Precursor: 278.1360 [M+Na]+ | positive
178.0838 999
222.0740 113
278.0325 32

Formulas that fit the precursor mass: C11H23F2NOS (-0.2 ppm), C13H21NO4 (-1.1 ppm), C8H22ClN5O2 (+2.3 ppm), C7H22N5O3P (+3.0 ppm), C14H22FNS (+4.2 ppm). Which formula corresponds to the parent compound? C13H21NO4. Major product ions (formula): 222.0740 C9H13NNaO4+; 178.0838 C8H13NNaO2+. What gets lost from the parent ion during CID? C4H8 (butene) to 222.0740, C5H8O2 (a Boc group, as isobutene + CO2) to 178.0838. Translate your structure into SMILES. COC(=O)C1CC2(CC2)CN1C(=O)OC(C)(C)C. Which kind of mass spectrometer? Orbitrap ID-X. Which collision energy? NCE 30.
